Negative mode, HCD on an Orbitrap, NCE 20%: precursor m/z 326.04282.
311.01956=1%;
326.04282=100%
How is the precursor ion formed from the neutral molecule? [M-H]-. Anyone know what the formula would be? C16H13N3OS2. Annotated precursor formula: C16H12N3OS2-. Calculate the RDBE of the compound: 12. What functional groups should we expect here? amide, thioether, benzene ring, pyridine, thiazole. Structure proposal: CSc1cccc(C(=O)Nc2nc(-c3ccccn3)cs2)c1.
